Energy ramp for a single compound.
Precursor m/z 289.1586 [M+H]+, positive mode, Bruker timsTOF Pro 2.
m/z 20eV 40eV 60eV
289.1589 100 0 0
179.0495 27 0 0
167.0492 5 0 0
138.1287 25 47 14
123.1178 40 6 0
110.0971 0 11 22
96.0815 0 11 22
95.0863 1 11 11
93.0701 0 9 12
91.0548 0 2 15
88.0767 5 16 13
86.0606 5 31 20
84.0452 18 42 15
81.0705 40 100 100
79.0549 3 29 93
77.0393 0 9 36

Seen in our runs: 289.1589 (C13H25N2O3S+) tops the low-energy scan, 81.0705 (C6H9+) tops the high-energy scan.
{"formula": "C13H24N2O3S", "smiles": "O=S(=O)(N1CCOCC1)N1CCCC1C1CCCC1", "name": "4-[(2-cyclopentylpyrrolidin-1-yl)sulfonyl]morpholine"}
